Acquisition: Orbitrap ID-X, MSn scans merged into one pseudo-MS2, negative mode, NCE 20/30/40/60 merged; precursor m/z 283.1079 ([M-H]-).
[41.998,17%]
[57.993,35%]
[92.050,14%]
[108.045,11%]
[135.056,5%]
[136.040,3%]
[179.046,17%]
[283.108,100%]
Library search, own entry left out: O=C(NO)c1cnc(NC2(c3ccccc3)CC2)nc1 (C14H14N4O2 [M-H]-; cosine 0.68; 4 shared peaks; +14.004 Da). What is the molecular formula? C16H16N2O3. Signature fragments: 41.998 = cyanate. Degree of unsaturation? 10. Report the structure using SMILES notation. O=C(NO)c1cccc(C(=O)NCCc2ccccc2)c1.
